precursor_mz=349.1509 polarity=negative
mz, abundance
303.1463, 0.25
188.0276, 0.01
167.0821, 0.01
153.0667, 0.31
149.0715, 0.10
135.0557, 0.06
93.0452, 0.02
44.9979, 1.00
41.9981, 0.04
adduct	[M+HCOO]-
formula	C15H20N4O3
fragments	303.1463 C15H19N4O3-, 153.0667 C7H9N2O2-, 149.0715 C8H9N2O-, 135.0557 C7H7N2O-, 41.9981 CNO-
groups	amide; piperidine; pyrimidine
smiles	NC(=O)C1CCCCN1C(=O)Cn1cnc2c(c1=O)CCC2
instrument	Orbitrap ID-X
collision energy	merged NCE 15/20/60
